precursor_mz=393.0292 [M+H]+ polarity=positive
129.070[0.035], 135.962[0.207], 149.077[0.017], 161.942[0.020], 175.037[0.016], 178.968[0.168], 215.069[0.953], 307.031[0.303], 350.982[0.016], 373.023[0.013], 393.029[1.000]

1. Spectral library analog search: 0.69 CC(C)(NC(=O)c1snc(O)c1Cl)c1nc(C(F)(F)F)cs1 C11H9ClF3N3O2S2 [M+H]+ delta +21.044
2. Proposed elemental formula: C15H12ClF3N2O3S
3. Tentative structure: O=C(NC1CC(c2cccc(OC(F)(F)F)c2)C1)c1snc(O)c1Cl
4. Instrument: Bruker timsTOF Pro 2
5. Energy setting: 20 eV
6. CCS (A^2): 181.5
